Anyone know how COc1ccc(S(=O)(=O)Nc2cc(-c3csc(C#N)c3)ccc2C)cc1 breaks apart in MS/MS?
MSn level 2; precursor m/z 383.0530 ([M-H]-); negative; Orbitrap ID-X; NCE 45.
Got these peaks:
{63.962 [131](O2S-)  108.021 [182]  155.988 [172](C6H4O3S-)  171.012 [1000](C7H7O3S-)  227.028 [51]  250.032 [101]  289.043 [97]  304.066 [104]}
